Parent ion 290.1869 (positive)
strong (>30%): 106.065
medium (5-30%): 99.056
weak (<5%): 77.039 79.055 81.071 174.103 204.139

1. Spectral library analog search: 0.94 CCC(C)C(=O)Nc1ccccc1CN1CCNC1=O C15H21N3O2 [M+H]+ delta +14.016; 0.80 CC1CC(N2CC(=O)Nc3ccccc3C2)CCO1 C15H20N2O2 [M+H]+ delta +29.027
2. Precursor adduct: [M+H]+
3. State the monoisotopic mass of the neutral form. 289.1790
4. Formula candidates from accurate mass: C13H24FN3O3 (-1.9 ppm), C16H23N3O2 (+2.1 ppm), C11H24ClN7 (+5.0 ppm), C11H23F4N3O (+6.6 ppm); 9 CHNOPSFCl formulas within 10 ppm
5. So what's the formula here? C16H23N3O2
6. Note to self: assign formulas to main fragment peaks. 106.065 C7H8N+, 99.056 C4H7N2O+, 81.071 C6H9+
7. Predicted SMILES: CC(C)CCC(=O)Nc1ccccc1CN1CCNC1=O
8. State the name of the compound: 4-methyl-N-{2-[(2-oxoimidazolidin-1-yl)methyl]phenyl}pentanamide
9. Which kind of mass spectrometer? Bruker timsTOF Pro 2
10. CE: 40 eV
11. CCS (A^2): 170.8
